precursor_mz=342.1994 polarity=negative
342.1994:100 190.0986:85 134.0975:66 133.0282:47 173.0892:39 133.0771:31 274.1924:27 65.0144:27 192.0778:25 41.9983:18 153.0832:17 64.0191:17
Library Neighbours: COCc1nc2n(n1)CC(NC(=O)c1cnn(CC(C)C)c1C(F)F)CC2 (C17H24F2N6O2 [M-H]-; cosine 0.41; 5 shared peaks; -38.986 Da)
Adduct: [M-H]-
Candidate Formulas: C17H27F2N3O2 (-1.3 ppm), C12H30FN5O3S (+3.9 ppm), C12H25N9O3 (-4.0 ppm); 13 CHNOPSFCl formulas within 5 ppm
Formula: C17H27F2N3O2
Fragments: 190.0986 C10H12N3O-, 173.0892 C8H11F2N2-, 134.0975 C9H12N-
Diagnostic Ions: 41.9983 = cyanate
Smiles: CC(C)Cn1ncc(C(=O)NCC2(O)CCCCCC2)c1C(F)F
Instrument: Orbitrap ID-X, MSn scans merged into one pseudo-MS2
Collision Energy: merged NCE 20/30/40/60
